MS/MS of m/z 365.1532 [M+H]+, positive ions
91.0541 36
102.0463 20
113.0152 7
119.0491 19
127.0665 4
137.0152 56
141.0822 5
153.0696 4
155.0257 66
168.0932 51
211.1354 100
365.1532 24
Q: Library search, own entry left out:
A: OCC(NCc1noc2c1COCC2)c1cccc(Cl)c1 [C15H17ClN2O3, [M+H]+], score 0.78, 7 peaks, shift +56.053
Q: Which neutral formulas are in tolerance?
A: C18H22ClFN4O (-1.9 ppm), C15H28ClF3O2S (+2.4 ppm), C12H25N6O3PS (+3.5 ppm); 47 CHNOPSFCl formulas within 5 ppm
Q: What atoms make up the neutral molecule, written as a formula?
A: C18H22ClFN4O
Q: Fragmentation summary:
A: 211.1354 C10H16FN4+, 168.0932 C8H11FN3+, 155.0257 C8H8ClO+, 137.0152 C8H6Cl+, 91.0541 C7H7+
Q: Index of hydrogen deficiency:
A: 9
Q: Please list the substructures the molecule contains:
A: alcohol, tertiary amine, benzene ring, piperazine, pyrimidine, aryl fluoride, aryl chloride
Q: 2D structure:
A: CCc1ncnc(N2CCN(C(CO)c3ccc(Cl)cc3)CC2)c1F
Q: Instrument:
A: Orbitrap ID-X
Q: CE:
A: merged NCE 20/30/45/60
